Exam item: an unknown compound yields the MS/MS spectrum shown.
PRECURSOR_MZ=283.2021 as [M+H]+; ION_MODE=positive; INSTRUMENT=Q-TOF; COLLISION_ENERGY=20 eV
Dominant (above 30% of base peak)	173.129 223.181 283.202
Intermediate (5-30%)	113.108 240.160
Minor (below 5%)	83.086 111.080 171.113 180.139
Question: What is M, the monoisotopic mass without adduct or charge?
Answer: 282.1943
Question: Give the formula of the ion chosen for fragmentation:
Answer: C15H27N2O3+
Question: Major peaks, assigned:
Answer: 223.181 C13H23N2O+; 173.129 C8H17N2O2+; 113.108 C6H13N2+
Question: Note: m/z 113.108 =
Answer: C6H13N2+
Question: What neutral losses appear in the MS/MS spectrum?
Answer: C2H4O2 (acetic acid) to 223.181
Question: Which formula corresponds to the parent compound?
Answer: C15H26N2O3
Question: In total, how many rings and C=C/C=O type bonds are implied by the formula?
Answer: 4
Question: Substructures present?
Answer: carboxylic acid; amide; tertiary amine; piperazine
Question: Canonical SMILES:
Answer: C(C(=O)N1CCN(C(C)CC(=O)O)CC1)C1CCCC1
